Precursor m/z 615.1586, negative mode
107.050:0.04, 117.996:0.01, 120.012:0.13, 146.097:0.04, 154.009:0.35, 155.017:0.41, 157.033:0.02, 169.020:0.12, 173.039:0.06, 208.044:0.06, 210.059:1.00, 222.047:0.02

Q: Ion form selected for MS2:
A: [2M-H]-
Q: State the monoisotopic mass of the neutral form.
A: 308.0831
Q: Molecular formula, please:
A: C14H16N2O4S
Q: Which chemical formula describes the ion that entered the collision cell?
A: C28H31N4O8S2-
Q: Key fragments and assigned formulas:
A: 210.059 C10H12NO2S-, 208.044 C10H10NO2S-, 173.039 C6H9N2O2S-, 155.017 C7H7O2S-, 120.012 C3H6NO2S-
Q: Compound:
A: 2-{3-[(2-cyanoethyl)(prop-2-en-1-yl)sulfamoyl]phenyl}acetic acid
Q: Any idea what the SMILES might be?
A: C=CCN(CCC#N)S(=O)(=O)c1cccc(CC(=O)O)c1
Q: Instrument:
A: Bruker timsTOF Pro 2
Q: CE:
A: 60 eV
Q: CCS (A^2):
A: 227.8
